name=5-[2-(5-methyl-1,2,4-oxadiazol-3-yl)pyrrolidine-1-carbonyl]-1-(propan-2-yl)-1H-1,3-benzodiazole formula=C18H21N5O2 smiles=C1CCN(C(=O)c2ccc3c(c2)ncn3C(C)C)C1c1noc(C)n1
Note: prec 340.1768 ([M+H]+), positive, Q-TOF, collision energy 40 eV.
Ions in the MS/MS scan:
117.045 16 C7H5N2+
145.040 84 C8H5N2O+
159.092 3 C10H11N2+
187.087 100 C11H11N2O+
